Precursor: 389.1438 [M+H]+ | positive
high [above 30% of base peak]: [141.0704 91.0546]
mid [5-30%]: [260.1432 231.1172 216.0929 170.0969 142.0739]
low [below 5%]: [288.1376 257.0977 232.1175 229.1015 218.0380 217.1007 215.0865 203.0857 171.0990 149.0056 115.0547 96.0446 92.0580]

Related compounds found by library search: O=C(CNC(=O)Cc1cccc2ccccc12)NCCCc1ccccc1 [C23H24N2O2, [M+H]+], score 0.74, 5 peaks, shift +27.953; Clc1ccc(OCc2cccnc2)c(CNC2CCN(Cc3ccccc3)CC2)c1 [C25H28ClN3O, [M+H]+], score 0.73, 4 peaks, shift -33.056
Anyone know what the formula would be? C22H20N4OS
Substructure-indicative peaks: 91.0546 = benzyl/tropylium
Structure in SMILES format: CN(Cc1ccc2ccccc2c1)C(=O)c1ccc(CSc2nnc[nH]2)cc1
Instrument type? Bruker timsTOF Pro 2
Which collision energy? 40 eV
CCS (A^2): 197.2
